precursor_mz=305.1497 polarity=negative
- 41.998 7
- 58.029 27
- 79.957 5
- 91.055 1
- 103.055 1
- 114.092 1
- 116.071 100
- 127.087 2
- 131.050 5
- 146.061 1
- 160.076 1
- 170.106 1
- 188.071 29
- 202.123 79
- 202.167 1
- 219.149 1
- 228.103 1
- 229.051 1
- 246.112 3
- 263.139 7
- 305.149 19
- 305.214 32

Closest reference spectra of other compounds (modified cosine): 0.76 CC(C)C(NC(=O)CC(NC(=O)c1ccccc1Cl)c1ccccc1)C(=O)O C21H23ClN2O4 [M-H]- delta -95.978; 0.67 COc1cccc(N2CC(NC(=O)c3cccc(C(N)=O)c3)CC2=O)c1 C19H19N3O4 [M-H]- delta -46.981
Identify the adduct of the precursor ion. [M-H]-
Uncharged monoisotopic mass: 306.1580
Which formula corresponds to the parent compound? C16H22N2O4
Which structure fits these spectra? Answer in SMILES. CC(=O)NC(Cc1ccccc1)C(=O)NC(C(=O)O)C(C)C
Q: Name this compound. acetyl-phenylalanylvaline
Which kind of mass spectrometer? Orbitrap ID-X
CE: NCE 30%
